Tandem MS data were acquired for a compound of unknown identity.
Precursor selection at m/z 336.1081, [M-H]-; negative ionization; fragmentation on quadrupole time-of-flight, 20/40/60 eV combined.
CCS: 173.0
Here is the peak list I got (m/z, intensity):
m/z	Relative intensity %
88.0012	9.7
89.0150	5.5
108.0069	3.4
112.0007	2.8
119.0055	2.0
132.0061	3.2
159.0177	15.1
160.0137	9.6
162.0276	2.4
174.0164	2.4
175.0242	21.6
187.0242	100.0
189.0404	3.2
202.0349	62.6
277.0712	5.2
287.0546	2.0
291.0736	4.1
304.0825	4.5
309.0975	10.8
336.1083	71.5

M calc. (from [M-H]-): 336.1081 + 1.0073 = 337.1154 Da
Mass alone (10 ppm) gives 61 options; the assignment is C15H14F3N5O, error +1.0 ppm, RDBE 10.
Going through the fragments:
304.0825 C14H9F3N5-, loss of methanol (CH4O)
277.0712 C13H8F3N4-, loss of C2H5NO
202.0349 C6H3F3N5-, loss of C9H10O
189.0404 C6H4F3N4-, loss of C9H9NO
187.0242 C6H2F3N4-, loss of C9H11NO
Rough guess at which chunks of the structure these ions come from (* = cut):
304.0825 *Cc1ccccc1CNc1ccc2nnc(C(F)(F)F)n2n1
202.0349 *Nc1ccc2nnc(C(F)(F)F)n2n1
189.0404 *c1ccc2nnc(C(F)(F)F)n2n1
187.0242 *c1ccc2nnc(C(F)(F)F)n2n1
Best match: COCc1ccccc1CNc1ccc2nnc(C(F)(F)F)n2n1 [C15H14F3N5O]
